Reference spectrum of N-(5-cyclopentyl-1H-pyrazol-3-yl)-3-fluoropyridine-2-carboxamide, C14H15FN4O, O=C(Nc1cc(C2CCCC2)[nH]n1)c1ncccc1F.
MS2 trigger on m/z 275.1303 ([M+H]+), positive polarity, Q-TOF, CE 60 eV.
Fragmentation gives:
110.036 (8)
103.029 (2)
98.041 (18)
96.025 (100)
78.034 (3)
77.039 (3)
76.018 (35)
75.011 (7)
Collision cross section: 164.8
